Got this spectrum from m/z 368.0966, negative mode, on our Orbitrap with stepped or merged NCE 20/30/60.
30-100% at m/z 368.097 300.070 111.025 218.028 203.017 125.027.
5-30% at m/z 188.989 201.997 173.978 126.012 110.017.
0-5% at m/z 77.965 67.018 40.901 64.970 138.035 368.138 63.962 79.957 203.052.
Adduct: [M-H]-
Candidate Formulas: C9H15F3N9O2P (+0.1 ppm), C13H25ClN3O3PS (-1.1 ppm), C17H20FNO5S (-2.0 ppm); 54 CHNOPSFCl formulas within 5 ppm
Formula: C17H20FNO5S
Fragments: 77.965 NO2S-; 67.018 C4H3O-
Rdbe: 8
Smiles: CCOc1ccc(S(=O)(=O)NCC(O)(c2ccco2)C2CC2)cc1F
